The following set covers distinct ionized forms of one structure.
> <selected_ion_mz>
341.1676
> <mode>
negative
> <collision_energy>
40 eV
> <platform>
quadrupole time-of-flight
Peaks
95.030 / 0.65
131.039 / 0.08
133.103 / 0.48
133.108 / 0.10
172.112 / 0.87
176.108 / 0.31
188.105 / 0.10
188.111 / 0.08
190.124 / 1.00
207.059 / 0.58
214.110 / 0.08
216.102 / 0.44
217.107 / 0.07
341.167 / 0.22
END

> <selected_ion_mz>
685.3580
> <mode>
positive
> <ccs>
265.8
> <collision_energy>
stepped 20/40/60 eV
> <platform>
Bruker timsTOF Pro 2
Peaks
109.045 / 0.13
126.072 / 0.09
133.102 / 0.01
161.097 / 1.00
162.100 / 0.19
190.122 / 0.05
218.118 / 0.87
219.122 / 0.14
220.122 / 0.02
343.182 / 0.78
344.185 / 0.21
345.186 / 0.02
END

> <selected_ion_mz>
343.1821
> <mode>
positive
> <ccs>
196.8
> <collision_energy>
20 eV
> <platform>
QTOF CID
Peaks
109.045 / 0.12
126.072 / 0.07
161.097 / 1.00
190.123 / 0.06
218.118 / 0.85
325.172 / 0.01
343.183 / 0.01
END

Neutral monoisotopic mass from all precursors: 342.1749 from 341.1676 as [M-H]-, 342.1754 from 685.3580 as [2M+H]+, 342.1748 from 343.1821 as [M+H]+.
Formula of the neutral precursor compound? C20H23FN2O2. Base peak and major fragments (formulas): from the [M-H]- precursor, 207.059 C10H8FN2O2-; 190.124 C12H16NO-; 172.112 C12H14N-; 133.103 C10H13-; 95.030 C6H4F-. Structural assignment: CC(C)(C)c1ccc(C(=O)NCC(=O)NCc2ccc(F)cc2)cc1.
